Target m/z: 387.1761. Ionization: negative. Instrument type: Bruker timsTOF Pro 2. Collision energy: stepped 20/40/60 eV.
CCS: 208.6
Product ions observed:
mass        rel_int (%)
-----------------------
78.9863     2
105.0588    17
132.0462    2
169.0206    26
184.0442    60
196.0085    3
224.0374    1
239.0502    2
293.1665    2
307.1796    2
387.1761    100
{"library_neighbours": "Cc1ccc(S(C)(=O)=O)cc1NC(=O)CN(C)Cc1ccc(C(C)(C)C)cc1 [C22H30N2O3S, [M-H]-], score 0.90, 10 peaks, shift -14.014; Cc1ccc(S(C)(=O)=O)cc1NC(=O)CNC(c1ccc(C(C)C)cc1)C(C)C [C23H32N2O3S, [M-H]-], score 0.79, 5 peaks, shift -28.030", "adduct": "[M-H]-", "candidate_formulas": "C21H28N2O3S (+3.4 ppm), C15H28ClF3N4O2 (-4.9 ppm), C26H28OS (-7.0 ppm); 93 CHNOPSFCl formulas within 10 ppm", "formula": "C21H28N2O3S", "groups": "amide, sulfone, secondary amine, benzene ring", "smiles": "Cc1ccc(S(C)(=O)=O)cc1NC(=O)CNCc1ccc(C(C)(C)C)cc1"}
